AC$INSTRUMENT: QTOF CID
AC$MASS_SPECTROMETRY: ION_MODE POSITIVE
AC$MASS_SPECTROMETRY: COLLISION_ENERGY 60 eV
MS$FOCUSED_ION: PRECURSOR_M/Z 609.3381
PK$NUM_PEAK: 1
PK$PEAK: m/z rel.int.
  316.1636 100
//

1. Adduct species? [2M+Na]+
2. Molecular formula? C15H23N3O3
3. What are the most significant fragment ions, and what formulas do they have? 316.1636 C15H23N3NaO3+
4. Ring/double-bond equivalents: 6
5. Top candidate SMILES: CC1(C)CN(C(=O)CN2CCC(=O)NC2=O)C2CCCC21
6. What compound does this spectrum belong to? rac-1-{2-[(3aR,6aR)-3,3-dimethyl-octahydrocyclopenta[b]pyrrol-1-yl]-2-oxoethyl}-1,3-diazinane-2,4-dione
